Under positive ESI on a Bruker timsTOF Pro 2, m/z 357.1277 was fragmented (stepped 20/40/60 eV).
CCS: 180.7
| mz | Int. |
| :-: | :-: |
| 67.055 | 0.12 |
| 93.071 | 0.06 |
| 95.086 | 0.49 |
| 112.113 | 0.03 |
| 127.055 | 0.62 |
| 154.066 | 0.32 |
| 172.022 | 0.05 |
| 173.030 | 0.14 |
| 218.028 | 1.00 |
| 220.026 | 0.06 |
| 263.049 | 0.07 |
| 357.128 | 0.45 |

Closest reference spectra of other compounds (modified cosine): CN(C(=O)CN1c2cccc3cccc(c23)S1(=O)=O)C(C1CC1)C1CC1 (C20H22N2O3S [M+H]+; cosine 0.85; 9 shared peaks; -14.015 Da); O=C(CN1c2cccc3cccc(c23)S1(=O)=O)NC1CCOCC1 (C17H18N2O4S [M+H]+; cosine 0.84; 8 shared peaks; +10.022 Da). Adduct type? [M+H]+. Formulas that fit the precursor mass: C19H20N2O3S (+2.7 ppm), C12H23ClFN4O3P (+6.7 ppm), C14H24ClF2N2O2P (-7.8 ppm); 99 CHNOPSFCl formulas within 10 ppm. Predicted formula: C19H20N2O3S. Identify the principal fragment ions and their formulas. 263.049 C12H11N2O3S+, 218.028 C11H8NO2S+, 173.030 C10H7NS+, 154.066 C11H8N+, 127.055 C10H7+, 95.086 C7H11+, 93.071 C7H9+, 67.055 C5H7+. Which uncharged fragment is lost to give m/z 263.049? C7H10. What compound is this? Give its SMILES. O=C(CN1c2cccc3cccc(c23)S1(=O)=O)NC(C1CC1)C1CC1.
